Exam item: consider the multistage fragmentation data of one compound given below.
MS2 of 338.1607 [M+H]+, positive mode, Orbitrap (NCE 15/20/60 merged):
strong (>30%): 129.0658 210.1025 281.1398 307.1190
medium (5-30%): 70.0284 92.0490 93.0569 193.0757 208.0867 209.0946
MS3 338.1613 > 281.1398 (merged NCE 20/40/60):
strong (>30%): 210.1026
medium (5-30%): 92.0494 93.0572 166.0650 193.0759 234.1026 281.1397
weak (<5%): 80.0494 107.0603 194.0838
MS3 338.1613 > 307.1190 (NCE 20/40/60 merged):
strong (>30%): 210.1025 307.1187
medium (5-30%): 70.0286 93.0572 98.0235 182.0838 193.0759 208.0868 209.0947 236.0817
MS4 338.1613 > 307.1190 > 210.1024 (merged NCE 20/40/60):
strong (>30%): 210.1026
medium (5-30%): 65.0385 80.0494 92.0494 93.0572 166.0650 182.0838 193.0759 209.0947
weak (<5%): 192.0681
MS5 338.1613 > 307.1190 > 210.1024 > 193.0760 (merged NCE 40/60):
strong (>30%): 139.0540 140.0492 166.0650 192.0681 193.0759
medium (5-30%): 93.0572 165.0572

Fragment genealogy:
C18H20N5O2+ -(C2H3NO)-> C16H17N4O+
C18H20N5O2+ -(CH5N)-> C17H15N4O2+ -(C4H3NO2)-> C13H12N3+ -(H3N)-> C13H9N2+
Question: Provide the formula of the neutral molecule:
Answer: C18H19N5O2
Question: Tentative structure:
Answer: CNC(=O)NCCC(=O)Nc1ccc(-n2ncc3ccccc32)cc1
Question: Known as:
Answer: N-[4-(1H-indazol-1-yl)phenyl]-3-[(methylcarbamoyl)amino]propanamide
